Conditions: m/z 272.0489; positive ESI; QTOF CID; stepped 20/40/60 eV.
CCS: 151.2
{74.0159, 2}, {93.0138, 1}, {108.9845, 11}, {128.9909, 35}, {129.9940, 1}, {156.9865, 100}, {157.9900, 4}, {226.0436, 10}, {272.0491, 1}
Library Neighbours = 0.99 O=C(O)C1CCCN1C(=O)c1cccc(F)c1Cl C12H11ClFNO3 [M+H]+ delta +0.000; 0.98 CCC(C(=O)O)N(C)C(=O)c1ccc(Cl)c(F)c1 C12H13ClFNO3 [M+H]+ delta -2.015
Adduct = [M+H]+
Formula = C12H11ClFNO3
Fragments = 156.9865 C7H3ClFO+, 128.9909 C6H3ClF+, 108.9845 C6H2Cl+
Name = (2R)-1-(2-chloro-4-fluorobenzoyl)pyrrolidine-2-carboxylic acid
Smiles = N1(C(=O)c2ccc(F)cc2Cl)CCCC1C(=O)O
